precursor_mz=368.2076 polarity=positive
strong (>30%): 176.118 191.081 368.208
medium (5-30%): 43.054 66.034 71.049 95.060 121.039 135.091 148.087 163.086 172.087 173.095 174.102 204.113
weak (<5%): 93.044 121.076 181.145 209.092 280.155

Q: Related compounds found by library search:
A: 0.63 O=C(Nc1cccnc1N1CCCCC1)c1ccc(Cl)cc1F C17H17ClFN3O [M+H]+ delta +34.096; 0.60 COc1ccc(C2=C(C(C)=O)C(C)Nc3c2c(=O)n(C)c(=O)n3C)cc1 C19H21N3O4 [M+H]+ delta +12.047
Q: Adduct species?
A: [M+H]+
Q: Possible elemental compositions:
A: C12H26F5N5O2 (-0.9 ppm), C20H25N5O2 (-1.4 ppm), C14H30ClN5O4 (+4.6 ppm); 18 CHNOPSFCl formulas within 5 ppm
Q: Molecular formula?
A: C20H25N5O2
Q: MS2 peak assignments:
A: 191.081 C10H11N2O2+; 176.118 C10H14N3+; 172.087 C10H10N3+
Q: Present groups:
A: amide; pyridine; piperidine
Q: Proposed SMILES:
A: CC(C)C(=O)Nc1cc(C(=O)Nc2cccnc2N2CCCCC2)ccn1
Q: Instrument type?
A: Orbitrap ID-X
Q: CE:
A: NCE 20/45/60 merged
